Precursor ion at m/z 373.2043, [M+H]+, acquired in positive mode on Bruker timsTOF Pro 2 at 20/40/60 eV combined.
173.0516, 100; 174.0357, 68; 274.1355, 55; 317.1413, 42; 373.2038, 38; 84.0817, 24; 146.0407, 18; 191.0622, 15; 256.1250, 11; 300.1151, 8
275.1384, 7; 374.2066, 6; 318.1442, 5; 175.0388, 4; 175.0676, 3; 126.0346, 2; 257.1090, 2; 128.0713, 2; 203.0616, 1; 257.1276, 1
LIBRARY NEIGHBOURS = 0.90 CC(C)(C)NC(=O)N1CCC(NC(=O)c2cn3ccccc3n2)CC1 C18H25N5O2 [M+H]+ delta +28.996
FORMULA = C20H25FN4O2
DIAGNOSTIC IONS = 84.0817 = tetrahydropyridinium (piperidine type)
SMILES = CC(C)(C)NC(=O)N1CCC(NC(=O)c2cc(F)cc3cccnc23)CC1
